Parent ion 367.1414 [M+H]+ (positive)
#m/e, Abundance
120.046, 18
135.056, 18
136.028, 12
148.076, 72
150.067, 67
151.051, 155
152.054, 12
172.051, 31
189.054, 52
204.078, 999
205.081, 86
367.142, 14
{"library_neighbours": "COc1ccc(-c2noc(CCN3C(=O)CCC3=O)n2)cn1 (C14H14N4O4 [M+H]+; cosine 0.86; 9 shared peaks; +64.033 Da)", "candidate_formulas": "C14H27ClF3O3P (+0.8 ppm), C19H18N4O4 (+3.6 ppm), C16H22ClF3N2O2 (+5.3 ppm), C21H22ClF3 (-5.7 ppm), C13H23FN4O5S (-8.7 ppm); 96 CHNOPSFCl formulas within 10 ppm", "formula": "C19H18N4O4", "groups": "lactam, methoxy, benzene ring, pyridine", "smiles": "COc1ccc(-c2noc(CCN3C(=O)C(C)Oc4ccccc43)n2)cn1", "name": "4-{2-[3-(6-methoxypyridin-3-yl)-1,2,4-oxadiazol-5-yl]ethyl}-2-methyl-3,4-dihydro-2H-1,4-benzoxazin-3-one", "instrument": "Bruker timsTOF Pro 2", "collision_energy": "40 eV", "ccs": "185.9"}
